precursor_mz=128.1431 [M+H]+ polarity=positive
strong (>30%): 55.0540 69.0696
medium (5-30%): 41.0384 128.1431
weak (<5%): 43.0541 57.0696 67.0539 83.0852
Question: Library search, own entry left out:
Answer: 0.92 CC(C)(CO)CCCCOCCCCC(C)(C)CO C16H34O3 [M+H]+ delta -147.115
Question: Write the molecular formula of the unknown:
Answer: C8H17N
Question: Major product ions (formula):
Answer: 69.0696 C5H9+; 57.0696 C4H9+; 55.0540 C4H7+; 41.0384 C3H5+
Question: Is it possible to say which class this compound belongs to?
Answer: Alkaloids and derivatives
Question: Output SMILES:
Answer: CCCC1CCCCN1
Question: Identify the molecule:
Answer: (S)-2-Propylpiperidine
Question: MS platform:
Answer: Orbitrap ID-X
Question: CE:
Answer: 45% (normalized)
